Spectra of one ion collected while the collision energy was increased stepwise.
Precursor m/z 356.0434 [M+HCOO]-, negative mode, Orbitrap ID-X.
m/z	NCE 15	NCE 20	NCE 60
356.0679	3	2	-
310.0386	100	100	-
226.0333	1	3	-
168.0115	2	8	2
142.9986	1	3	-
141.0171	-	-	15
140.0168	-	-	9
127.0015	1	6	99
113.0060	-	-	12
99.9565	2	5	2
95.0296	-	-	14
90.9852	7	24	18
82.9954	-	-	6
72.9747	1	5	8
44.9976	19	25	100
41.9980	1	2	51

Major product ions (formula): 310.0386 C14H13FNO2S2-; 141.0171 C7H6FS-; 127.0015 C6H4FS-; 113.0060 C5H5OS-; 95.0296 C6H4F-; 41.9980 CNO-. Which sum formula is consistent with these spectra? C14H14FNO2S2. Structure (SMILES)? O=C(CSc1ccc(F)cc1)NCC(O)c1ccsc1.
